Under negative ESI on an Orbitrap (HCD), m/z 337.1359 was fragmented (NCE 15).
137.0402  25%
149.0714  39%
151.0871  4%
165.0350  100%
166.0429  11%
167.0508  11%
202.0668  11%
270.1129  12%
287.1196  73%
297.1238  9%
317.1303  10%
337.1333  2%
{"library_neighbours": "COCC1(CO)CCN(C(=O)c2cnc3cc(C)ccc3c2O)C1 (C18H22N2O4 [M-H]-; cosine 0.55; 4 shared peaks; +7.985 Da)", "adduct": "[M-H]-", "neutral_mass": "338.1442", "formula": "C17H20F2N2O3", "rdbe": "8", "smiles": "CC(C)N1C(=O)CCC1C(=O)NC1(c2c(F)cccc2F)COC1", "name": "(2S)-N-[3-(2,6-difluorophenyl)oxetan-3-yl]-5-oxo-1-(propan-2-yl)pyrrolidine-2-carboxamide"}
